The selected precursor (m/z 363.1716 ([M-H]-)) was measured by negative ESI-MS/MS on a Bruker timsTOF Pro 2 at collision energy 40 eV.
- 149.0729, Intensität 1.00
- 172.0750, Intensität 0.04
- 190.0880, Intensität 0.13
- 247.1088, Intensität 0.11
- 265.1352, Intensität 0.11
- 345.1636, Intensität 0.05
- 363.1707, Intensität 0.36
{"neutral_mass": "364.1787", "candidate_formulas": "C22H24N2O3 (+0.5 ppm), C20H21FN6 (-6.3 ppm), C20H23F3N2O (+7.2 ppm); 59 CHNOPSFCl formulas within 10 ppm", "formula": "C22H24N2O3", "smiles": "CN(C(=O)c1cccc(NC(=O)C2CCCO2)c1)C1CCc2ccccc21"}
